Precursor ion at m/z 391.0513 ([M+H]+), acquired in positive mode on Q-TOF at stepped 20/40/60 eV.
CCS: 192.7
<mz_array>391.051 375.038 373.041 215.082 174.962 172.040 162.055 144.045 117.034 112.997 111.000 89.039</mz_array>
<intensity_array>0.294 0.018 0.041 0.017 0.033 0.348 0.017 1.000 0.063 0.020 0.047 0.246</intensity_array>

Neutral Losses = H2O (water) to 373.041
Formula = C18H15ClN2O4S
Smiles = O=C(NCCS(=O)(=O)c1ccc(Cl)cc1)c1cc2ccccc2c(=O)[nH]1
